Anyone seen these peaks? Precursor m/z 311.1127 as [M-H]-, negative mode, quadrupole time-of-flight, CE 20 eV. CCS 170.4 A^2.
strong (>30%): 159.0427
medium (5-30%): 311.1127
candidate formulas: C14H15F3N4O (+0.6 ppm), C9H21FN6OS2 (-0.8 ppm), C17H14F2N4 (+4.2 ppm), C7H12F4N10 (+5.5 ppm); 45 CHNOPSFCl formulas within 10 ppm
formula: C14H15F3N4O
fragments: 159.0427 C8H6F3-
name: N-[(4,5-dimethyl-4H-1,2,4-triazol-3-yl)methyl]-2-[3-(trifluoromethyl)phenyl]acetamide
smiles: Cc1nnc(CNC(=O)Cc2cccc(C(F)(F)F)c2)n1C
